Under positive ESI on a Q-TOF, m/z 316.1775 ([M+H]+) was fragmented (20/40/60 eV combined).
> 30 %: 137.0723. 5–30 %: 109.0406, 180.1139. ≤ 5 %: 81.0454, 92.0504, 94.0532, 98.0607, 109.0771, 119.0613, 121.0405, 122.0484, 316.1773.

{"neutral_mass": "315.1695", "precursor_ion": "C16H22N5O2+", "formula": "C16H21N5O2", "rdbe": "9", "groups": "amide; pyrrolidine; pyrazole", "smiles": "CC(C)c1[nH]ncc1C(=O)N1CCC(c2nc(C3CC3)no2)C1"}
